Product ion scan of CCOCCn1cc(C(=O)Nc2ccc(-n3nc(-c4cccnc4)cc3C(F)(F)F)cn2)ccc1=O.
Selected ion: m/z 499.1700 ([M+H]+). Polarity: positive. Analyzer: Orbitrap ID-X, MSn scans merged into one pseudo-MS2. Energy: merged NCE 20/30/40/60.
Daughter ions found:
45.034 = 1000 C2H5O+
73.065 = 210 C4H9O+
78.034 = 71 C5H4N+
94.029 = 92 C5H4NO+
96.044 = 139 C5H6NO+
122.024 = 704 C6H4NO2+
122.060 = 345 C7H8NO+
138.055 = 391 C7H8NO2+
150.055 = 187 C8H8NO2+
194.081 = 935 C10H12NO3+
453.129 = 98 C22H16F3N6O2+
499.170 = 113 C24H22F3N6O3+
